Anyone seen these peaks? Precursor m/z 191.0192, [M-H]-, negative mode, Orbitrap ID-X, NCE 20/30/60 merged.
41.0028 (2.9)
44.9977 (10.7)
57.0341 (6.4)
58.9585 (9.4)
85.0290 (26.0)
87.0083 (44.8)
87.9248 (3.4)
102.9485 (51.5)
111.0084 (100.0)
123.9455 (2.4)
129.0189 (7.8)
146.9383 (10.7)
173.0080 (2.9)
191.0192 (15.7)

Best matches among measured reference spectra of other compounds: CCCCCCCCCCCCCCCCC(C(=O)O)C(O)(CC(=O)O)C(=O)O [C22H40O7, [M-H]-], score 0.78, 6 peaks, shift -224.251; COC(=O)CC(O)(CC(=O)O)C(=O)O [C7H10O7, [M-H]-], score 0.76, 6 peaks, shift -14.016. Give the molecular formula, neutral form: C6H8O7. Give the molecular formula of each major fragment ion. 129.0189 C5H5O4-; 111.0084 C5H3O3-; 87.0083 C3H3O3-; 85.0290 C4H5O2-; 44.9977 CHO2-. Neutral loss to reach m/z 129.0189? CH2O3. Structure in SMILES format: O=C(O)CC(O)(CC(=O)O)C(=O)O. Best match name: citric acid. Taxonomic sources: Caenorhabditis elegans, Aronia melanocarpa, among others.
